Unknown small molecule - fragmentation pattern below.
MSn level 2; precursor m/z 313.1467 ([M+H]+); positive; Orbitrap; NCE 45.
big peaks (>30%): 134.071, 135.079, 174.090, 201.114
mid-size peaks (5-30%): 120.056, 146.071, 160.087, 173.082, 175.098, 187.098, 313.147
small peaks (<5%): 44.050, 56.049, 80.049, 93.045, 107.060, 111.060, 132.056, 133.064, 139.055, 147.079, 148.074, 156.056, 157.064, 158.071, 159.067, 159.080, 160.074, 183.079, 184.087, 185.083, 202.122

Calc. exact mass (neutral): 312.1386
Identify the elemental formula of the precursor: C17H18FN4O+
Formula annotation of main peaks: 201.114 C11H13N4+, 187.098 C10H11N4+, 175.098 C9H11N4+, 173.082 C9H9N4+, 160.087 C9H10N3+, 146.071 C8H8N3+, 139.055 C8H8FO+, 120.056 C6H6N3+
Peak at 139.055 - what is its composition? C8H8FO+
What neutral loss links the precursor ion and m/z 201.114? C6H5FO
Empirical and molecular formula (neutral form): C17H17FN4O
Ring/double-bond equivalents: 11
Which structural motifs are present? benzene ring; pyrazole; aryl fluoride
Can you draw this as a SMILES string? c12cc(C3CC3)nn1ccnc2NCCOc1ccc(F)cc1
Title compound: 2-cyclopropyl-N-[2-(4-fluorophenoxy)ethyl]pyrazolo[1,5-a]pyrazin-4-amine
